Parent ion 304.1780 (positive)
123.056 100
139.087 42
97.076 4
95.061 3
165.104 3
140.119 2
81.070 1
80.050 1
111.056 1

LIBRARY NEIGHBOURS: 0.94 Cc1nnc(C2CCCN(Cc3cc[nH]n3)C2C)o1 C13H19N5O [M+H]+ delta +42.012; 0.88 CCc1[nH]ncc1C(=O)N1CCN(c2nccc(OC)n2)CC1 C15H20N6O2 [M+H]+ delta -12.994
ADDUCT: [M+H]+
FORMULA: C15H21N5O2
FRAGMENTS: 139.087 C7H11N2O+; 123.056 C6H7N2O+; 97.076 C5H9N2+
SMILES: n1nc(C2CCCN(C(=O)c3n[nH]c(C)c3C)C2C)oc1C
INSTRUMENT: Bruker timsTOF Pro 2
COLLISION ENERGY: 60 eV
CCS: 170.5
